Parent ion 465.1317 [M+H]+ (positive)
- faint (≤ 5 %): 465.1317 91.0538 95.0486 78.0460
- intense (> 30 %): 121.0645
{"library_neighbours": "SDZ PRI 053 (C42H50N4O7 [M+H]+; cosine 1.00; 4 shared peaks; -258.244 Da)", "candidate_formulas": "C16H22ClF5N4O4 (-1.2 ppm), C24H21ClN4O4 (-1.5 ppm), C17H26ClF4N2O4P (-2.3 ppm), C20H22F2N6OS2 (-4.4 ppm); 177 CHNOPSFCl formulas within 5 ppm", "formula": "C24H21ClN4O4", "precursor_ion": "C24H22ClN4O4+", "diagnostic_ions": "121.0645 = methoxybenzyl", "smiles": "COc1ccc(Cn2c(=O)c3ncccc3n(CC(=O)NCc3ccccc3Cl)c2=O)cc1", "instrument": "Orbitrap ID-X", "collision_energy": "NCE 20/30/60 merged"}
